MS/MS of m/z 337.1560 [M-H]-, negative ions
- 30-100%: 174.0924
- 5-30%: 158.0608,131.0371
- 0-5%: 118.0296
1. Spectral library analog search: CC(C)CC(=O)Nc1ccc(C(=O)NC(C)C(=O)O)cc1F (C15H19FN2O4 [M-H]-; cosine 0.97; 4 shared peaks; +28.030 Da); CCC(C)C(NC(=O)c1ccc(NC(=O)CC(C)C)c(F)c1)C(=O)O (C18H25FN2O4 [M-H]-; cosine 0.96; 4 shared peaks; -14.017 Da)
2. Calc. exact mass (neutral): 338.1642
3. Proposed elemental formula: C17H23FN2O4
4. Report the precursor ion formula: C17H22FN2O4-
5. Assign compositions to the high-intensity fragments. 174.0924 C11H12NO-; 158.0608 C10H8NO-; 118.0296 C7H4NO-
6. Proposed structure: CC(C)CC(=O)Nc1ccc(C(=O)NC(C(=O)O)C(C)C)cc1F
7. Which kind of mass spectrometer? Bruker timsTOF Pro 2
8. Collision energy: 40 eV
9. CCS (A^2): 193.8
